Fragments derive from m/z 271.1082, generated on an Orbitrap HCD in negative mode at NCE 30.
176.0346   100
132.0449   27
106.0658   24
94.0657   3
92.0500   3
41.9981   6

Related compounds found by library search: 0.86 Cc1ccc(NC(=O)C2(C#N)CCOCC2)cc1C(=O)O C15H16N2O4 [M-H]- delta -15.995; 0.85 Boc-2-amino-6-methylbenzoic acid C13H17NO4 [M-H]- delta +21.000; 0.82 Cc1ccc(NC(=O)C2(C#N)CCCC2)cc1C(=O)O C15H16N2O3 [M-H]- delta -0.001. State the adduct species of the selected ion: [M-H]-. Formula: C15H16N2O3. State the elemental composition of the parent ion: C15H15N2O3-. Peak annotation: 176.0346 C9H6NO3-; 132.0449 C8H6NO-; 106.0658 C7H8N-. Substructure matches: carboxylic acid; amide; nitrile; benzene ring. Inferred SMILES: Cc1ccc(C(=O)O)cc1NC(=O)C1(C#N)CCCC1. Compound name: 3-(1-cyanocyclopentaneamido)-4-methylbenzoic acid.
